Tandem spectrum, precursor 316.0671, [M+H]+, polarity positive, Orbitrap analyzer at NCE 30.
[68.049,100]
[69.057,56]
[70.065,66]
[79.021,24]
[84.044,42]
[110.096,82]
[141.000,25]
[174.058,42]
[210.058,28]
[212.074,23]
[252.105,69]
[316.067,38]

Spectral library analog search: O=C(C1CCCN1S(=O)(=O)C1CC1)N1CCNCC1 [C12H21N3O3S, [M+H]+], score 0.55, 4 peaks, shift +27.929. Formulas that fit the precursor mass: C13H17NO4S2 (-0.2 ppm), C16H14ClN3S (+0.4 ppm), C19H7F2N3 (-3.1 ppm); 28 CHNOPSFCl formulas within 5 ppm. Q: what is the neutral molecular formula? C13H17NO4S2. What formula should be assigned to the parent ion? C13H18NO4S2+. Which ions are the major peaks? 212.074 C10H14NO2S+; 210.058 C10H12NO2S+; 174.058 C7H12NO2S+; 141.000 C6H5O2S+; 79.021 C2H7OS+; 70.065 C4H8N+; 69.057 C4H7N+; 68.049 C4H6N+. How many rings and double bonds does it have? 6. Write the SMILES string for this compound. O=S(=O)(c1ccccc1)C1CCN(S(=O)(=O)C2CC2)C1.
